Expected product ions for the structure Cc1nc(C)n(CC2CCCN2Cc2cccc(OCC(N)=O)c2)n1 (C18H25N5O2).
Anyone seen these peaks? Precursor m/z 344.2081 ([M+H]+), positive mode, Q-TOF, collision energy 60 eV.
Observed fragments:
dominant at m/z 107.0496 [C7H7O+].
intermediate at m/z 164.0710 [C9H10NO2+] / 77.0390 [C6H5+] / 79.0545 [C6H7+].
minor at m/z 91.0549 [C7H7+] / 106.0658 [C7H8N+].
